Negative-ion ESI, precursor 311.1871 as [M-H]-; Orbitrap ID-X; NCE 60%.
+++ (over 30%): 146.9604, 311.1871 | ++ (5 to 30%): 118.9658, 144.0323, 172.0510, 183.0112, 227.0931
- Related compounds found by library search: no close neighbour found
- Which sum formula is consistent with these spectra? C18H24N4O
- Main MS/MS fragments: 227.0931 C12H11N4O-; 172.0510 C9H6N3O-; 144.0323 C8H4N2O-
- What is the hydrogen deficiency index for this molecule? 9
- What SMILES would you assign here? O=C(c1c[nH]c2ncccc12)N1CCN(C2CCCCC2)CC1
- Compound: 1-CYCLOHEXYL-4-{1H-PYRROLO[2,3-B]PYRIDINE-3-CARBONYL}PIPERAZINE
